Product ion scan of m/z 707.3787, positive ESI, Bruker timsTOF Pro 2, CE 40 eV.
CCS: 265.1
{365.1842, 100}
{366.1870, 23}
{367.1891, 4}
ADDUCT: [2M+Na]+
FORMULA: C20H26N2O3
PRECURSOR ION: C40H52N4NaO6+
FRAGMENTS: 365.1842 C20H26N2NaO3+
